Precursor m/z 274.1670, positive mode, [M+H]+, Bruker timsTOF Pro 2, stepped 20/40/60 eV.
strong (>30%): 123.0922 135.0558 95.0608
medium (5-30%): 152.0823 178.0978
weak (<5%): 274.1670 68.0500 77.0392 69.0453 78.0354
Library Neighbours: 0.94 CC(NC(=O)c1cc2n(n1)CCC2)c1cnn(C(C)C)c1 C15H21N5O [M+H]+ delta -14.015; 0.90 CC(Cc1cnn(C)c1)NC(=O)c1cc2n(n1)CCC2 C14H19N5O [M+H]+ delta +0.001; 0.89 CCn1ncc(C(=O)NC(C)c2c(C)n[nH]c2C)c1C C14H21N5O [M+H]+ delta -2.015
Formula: C14H19N5O
Precursor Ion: C14H20N5O+
Smiles: c1nn(CC)cc1C(C)NC(=O)c1cc2n(n1)CCC2
